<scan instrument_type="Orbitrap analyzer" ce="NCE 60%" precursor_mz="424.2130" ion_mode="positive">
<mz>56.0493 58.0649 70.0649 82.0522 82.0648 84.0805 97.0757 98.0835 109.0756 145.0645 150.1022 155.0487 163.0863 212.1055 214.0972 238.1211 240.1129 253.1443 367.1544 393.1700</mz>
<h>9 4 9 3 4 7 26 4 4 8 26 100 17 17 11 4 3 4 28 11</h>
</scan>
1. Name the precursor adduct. [M+H]+
2. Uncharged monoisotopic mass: 423.2059
3. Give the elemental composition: C26H25N5O
4. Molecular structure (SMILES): c1cccc2cccc(C(=O)Nc3ccc(-c4ccc(N5CCN(C)CC5)nn4)cc3)c12
